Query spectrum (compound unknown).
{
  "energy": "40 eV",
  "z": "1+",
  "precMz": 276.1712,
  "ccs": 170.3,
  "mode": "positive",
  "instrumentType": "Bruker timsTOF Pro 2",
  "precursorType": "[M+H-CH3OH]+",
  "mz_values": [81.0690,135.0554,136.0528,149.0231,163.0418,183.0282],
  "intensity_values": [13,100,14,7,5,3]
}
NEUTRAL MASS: 307.1896
FORMULA: C16H25N3O3
RDBE: 6
SMILES: COC(=O)C(C)(C)NC(=O)c1cc(C2CC2)n(C(C)(C)C)n1
